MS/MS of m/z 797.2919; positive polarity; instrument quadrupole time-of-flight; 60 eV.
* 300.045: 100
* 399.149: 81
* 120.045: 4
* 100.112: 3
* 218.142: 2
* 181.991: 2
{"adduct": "[2M+H]+", "formula": "C20H22N4O3S", "smiles": "CC1CCCCN1C(=O)c1ccc(NS(=O)(=O)c2c[nH]c3ncccc23)cc1"}
